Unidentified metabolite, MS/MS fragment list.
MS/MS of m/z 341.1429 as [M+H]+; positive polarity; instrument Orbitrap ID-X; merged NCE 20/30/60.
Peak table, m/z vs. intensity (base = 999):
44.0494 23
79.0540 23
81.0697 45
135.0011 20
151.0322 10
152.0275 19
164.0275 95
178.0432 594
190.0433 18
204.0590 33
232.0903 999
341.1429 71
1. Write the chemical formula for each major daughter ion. 232.0903 C12H14N3S+; 178.0432 C8H8N3S+; 164.0275 C7H6N3S+
2. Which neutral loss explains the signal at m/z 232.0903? C6H7NO
3. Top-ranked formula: C18H20N4OS
4. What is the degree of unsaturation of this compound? 11
5. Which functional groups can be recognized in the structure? pyridine; piperidine; thiophene; pyrimidine
6. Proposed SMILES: Cc1cccc(OCC2CCCN(c3ncnc4ccsc34)C2)n1
